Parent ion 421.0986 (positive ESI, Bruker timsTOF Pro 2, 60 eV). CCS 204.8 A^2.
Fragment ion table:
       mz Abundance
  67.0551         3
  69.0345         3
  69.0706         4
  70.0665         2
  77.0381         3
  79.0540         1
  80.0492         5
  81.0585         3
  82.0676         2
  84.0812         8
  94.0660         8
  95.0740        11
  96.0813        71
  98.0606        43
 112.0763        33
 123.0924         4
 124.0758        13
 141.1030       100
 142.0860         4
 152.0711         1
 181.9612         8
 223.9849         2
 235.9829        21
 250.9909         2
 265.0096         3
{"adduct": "[M+H]+", "formula": "C17H21BrN6O2", "precursor_ion": "C17H22BrN6O2+", "fragments": "235.9829 C9H7BrN3+, 141.1030 C7H13N2O+, 112.0763 C6H10NO+, 98.0606 C5H8NO+, 96.0813 C6H10N+", "diagnostic_ions": "84.0812 = tetrahydropyridinium (piperidine type)", "groups": "amide; tertiary amine; benzene ring; piperidine; aryl bromide", "smiles": "NC(=O)C1CCN(CC(=O)NCc2nc(-c3ccc(Br)cc3)n[nH]2)CC1", "name": "1-[({[3-(4-bromophenyl)-1H-1,2,4-triazol-5-yl]methyl}carbamoyl)methyl]piperidine-4-carboxamide"}
